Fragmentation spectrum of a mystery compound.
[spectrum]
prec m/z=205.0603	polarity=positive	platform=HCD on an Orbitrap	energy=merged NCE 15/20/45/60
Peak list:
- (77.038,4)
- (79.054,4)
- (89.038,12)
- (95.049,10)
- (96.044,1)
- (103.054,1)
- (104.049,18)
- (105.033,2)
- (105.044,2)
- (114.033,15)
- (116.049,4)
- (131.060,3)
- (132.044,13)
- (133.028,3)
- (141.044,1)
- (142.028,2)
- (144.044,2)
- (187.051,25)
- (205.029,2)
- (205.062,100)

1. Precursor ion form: [M+H]+
2. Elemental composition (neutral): C10H8N2O3
3. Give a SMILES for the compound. O=C(O)C1=NNC(=O)C1c1ccccc1
